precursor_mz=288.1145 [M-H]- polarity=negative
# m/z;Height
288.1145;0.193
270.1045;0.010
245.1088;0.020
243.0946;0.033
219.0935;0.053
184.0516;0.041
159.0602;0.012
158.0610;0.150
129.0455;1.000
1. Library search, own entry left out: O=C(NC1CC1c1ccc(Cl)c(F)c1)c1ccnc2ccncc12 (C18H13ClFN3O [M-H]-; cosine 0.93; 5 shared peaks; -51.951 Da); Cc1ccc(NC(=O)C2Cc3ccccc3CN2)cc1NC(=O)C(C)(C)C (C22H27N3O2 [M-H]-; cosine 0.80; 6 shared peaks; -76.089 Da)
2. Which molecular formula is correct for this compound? C18H15N3O
3. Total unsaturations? 13
4. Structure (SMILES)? O=C(NC1CC1c1ccccc1)c1ccnc2ccncc12
5. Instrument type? Bruker timsTOF Pro 2
6. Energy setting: 20/40/60 eV combined
7. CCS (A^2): 173.8
